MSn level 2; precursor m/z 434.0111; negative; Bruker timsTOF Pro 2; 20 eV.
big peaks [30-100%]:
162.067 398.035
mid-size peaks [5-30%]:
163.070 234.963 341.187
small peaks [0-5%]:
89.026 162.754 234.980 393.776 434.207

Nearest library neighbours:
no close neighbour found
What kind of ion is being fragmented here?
[M+Cl]-
Candidate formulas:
C17H13ClF3N3OS (-0.7 ppm), C10H10ClF4N9S (+3.1 ppm), C14H10F5NO7 (+9.9 ppm); 212 CHNOPSFCl formulas within 10 ppm
State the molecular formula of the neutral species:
C17H13ClF3N3OS
Annotated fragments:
398.035 C17H12ClF3N3OS-; 162.067 C8H8N3O-; 89.026 C6H3N-
Which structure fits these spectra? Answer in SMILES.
O=C(NC1CCc2cn[nH]c2C1)c1sc2cc(C(F)(F)F)ccc2c1Cl
